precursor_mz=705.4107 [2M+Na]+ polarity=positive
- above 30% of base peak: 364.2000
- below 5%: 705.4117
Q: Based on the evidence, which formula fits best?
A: C20H27N3O2
Q: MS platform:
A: Bruker timsTOF Pro 2
Q: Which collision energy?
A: 20 eV
Q: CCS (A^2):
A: 278.5
